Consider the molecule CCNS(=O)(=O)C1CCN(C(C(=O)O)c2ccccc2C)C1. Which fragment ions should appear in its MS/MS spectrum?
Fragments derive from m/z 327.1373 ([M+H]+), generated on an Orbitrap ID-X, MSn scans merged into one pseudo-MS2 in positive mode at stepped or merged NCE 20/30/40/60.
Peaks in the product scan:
- +++, over 30%: 51.0229 65.0385 70.0650 91.0541 93.0698 172.1121 179.0849 281.1319
